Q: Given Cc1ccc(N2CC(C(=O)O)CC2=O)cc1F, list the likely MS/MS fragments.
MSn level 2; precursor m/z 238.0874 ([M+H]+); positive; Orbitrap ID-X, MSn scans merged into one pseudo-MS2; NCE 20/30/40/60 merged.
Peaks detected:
57.0134:55 63.0228:26 83.0290:297 89.0385:27 91.0541:54 109.0447:334 110.0525:190 111.0603:49 136.0556:35 138.0712:999 192.0818:115 238.0873:285
